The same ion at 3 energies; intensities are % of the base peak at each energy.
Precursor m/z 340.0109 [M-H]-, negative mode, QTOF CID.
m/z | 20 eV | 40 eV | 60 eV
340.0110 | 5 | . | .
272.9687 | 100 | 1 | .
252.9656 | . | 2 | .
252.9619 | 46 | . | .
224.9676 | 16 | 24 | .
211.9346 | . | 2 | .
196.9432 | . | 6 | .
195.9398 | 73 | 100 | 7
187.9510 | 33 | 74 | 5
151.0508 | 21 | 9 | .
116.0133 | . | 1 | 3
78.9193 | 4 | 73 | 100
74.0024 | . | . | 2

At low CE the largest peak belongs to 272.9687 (C9H7BrFN2O2-); by high CE, 78.9193 (Br-) is largest.
Assign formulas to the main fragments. 272.9687 C9H7BrFN2O2-; 252.9619 C9H6BrN2O2-; 195.9398 C7H3BrNO-; 187.9510 C6H4BrFN-; 151.0508 C7H7N2O2-; 78.9193 Br-. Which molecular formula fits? C13H13BrFN3O2. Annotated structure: CC(CC#N)N(C)C(=O)C(=O)Nc1cc(Br)ccc1F.
